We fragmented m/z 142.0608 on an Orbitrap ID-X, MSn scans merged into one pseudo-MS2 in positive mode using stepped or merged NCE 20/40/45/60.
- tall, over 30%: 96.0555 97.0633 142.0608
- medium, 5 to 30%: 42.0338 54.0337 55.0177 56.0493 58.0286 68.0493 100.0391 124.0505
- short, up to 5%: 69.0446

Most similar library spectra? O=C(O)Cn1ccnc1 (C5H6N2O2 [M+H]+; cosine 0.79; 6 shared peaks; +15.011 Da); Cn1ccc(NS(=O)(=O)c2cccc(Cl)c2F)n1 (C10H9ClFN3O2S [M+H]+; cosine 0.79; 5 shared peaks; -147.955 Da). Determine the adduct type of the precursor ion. [M+H]+. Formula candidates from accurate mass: C5H7N3O2 (-2.1 ppm). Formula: C5H7N3O2. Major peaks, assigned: 124.0505 C5H6N3O+, 97.0633 C4H7N3+, 96.0555 C4H6N3+. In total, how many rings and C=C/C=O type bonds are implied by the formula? 4. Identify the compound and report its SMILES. Cn1nncc1CC(=O)O.
